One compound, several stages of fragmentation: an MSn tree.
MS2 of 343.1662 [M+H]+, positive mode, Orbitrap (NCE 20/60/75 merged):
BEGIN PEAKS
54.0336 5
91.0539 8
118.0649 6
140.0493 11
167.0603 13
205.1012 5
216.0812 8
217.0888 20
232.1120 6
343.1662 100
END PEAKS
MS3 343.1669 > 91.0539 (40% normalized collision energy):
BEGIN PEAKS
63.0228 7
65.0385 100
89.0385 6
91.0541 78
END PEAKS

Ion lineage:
C20H19N6+ -(C13H12N6)-> C7H7+
- So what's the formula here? C20H18N6
- Connectivity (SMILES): Cc1ccc(-c2nc3c(N)nnc(N)c3nc2-c2ccc(C)cc2)cc1
